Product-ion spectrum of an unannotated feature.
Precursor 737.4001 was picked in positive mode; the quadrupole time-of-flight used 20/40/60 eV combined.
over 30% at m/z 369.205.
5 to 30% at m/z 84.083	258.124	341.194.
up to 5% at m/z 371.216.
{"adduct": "[2M+H]+", "formula": "C19H24N6O2", "groups": "amide; lactam; secondary amine; benzene ring; piperidine", "smiles": "C1CNCCC1n1nnc(C(=O)Nc2ccc3c(c2)CCCC(=O)N3)c1C", "name": "5-methyl-N-(2-oxo-2,3,4,5-tetrahydro-1H-1-benzazepin-7-yl)-1-(piperidin-4-yl)-1H-1,2,3-triazole-4-carboxamide"}
